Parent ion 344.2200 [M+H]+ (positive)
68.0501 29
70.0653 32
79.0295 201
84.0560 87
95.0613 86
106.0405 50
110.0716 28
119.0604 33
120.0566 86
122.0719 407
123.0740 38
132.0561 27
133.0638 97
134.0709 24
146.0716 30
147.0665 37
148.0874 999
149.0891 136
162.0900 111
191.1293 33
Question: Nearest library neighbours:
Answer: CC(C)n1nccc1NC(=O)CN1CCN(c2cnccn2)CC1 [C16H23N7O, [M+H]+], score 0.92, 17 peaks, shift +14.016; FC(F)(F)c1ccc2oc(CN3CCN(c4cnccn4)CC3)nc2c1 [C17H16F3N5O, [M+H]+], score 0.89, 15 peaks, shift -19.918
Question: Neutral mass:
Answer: 343.2121
Question: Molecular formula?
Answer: C17H25N7O
Question: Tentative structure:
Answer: CC(C(=O)Nc1ccnn1C(C)C)N1CCN(c2cnccn2)CC1
Question: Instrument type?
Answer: Bruker timsTOF Pro 2
Question: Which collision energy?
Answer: 60 eV
Question: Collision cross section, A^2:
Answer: 190.2
